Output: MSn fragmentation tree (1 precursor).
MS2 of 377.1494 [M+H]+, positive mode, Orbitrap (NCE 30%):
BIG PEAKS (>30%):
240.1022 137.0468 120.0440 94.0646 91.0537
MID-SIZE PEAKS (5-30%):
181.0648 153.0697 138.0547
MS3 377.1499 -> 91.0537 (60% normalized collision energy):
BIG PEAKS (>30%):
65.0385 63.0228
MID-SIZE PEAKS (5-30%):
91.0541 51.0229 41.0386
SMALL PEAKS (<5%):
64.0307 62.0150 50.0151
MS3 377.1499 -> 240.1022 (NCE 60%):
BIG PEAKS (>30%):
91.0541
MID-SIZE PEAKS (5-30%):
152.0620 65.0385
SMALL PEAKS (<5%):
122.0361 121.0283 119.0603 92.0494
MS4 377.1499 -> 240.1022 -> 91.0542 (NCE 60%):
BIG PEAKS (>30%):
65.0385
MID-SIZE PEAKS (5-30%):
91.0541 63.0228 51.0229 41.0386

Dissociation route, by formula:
C22H21N2O4+ -(C15H14N2O4)-> C7H7+
C22H21N2O4+ -(C7H7NO2)-> C15H14NO2+ -(C8H7NO2)-> C7H7+
Elemental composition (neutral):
C22H20N2O4
2D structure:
COc1cc(C=NNc2ccccc2C(=O)O)ccc1OCc1ccccc1
